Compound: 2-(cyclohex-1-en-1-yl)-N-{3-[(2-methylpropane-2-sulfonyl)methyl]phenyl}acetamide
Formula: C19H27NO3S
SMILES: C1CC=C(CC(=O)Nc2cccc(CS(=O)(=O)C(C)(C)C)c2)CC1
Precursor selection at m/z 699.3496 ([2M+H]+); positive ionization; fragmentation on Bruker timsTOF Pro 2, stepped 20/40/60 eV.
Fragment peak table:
Major:
294.116 [C15H20NO3S+] 350.179 [C19H28NO3S+]
Moderate:
95.086 [C7H11+] 276.106 [C15H18NO2S+]
Minor:
108.082 [C7H10N+] 228.142 258.095 [C15H16NOS+]
